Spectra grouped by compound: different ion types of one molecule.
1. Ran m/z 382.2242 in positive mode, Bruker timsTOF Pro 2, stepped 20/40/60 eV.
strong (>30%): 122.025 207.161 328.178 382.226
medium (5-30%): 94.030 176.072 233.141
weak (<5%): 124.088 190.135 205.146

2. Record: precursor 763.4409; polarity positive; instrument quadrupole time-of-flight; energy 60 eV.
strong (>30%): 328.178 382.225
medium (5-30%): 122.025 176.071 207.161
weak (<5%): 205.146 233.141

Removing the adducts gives 381.2169 from 382.2242 as [M+H]+; 381.2168 from 763.4409 as [2M+H]+.
From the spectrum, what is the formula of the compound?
C21H27N5O2
Exercise: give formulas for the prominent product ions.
from the [2M+H]+ precursor, 382.225 C21H28N5O2+, 328.178 C17H22N5O2+, 207.161 C11H19N4+, 176.071 C10H10NO2+, 122.025 C6H4NO2+
Tentative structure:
O=C(c1ccc(OCC2CC2)nc1)N1CCC(c2nnc3n2CCCC3)CC1
Compound:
2-(cyclopropylmethoxy)-5-(4-{5H,6H,7H,8H-[1,2,4]triazolo[4,3-a]pyridin-3-yl}piperidine-1-carbonyl)pyridine
